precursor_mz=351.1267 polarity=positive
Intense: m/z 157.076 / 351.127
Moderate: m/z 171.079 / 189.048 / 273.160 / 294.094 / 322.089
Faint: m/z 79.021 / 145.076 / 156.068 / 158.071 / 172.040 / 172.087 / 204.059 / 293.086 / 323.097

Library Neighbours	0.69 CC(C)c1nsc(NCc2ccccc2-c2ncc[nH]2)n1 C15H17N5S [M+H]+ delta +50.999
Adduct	[M+H]+
Neutral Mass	350.1201
Formula	C19H18N4OS
Fragments	322.089 C17H14N4OS+, 293.086 C16H13N4S+, 189.048 C10H9N2S+
Class	Organoheterocyclic compounds / Imidazopyridines
Smiles	c1(-c2c(C)nc3ccccn23)csc(Nc2ccc(OCC)cc2)n1
Instrument	Orbitrap ID-X
Collision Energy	merged NCE 20/60
